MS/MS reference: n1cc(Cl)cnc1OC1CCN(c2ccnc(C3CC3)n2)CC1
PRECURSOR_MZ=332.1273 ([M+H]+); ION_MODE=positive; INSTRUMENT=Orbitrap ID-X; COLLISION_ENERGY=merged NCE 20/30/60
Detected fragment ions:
81.0445 31
119.0602 110
131.0005 33
135.0916 20
148.0868 841
174.1026 112
202.1338 999
332.1269 835
